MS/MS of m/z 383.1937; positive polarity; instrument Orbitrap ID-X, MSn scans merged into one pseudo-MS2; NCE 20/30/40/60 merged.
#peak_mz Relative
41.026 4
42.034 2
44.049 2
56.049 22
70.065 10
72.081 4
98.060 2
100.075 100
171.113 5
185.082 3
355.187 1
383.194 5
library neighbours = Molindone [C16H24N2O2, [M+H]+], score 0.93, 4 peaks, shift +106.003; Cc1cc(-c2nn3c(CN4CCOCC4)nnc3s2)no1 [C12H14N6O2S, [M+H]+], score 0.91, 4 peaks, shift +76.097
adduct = [M+H]+
formula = C18H22N8O2
diagnostic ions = 100.075 = methylene-morpholinium
smiles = O=C(CN1CCOCC1)N1CCN(c2nc3ccccc3n3nnnc23)CC1
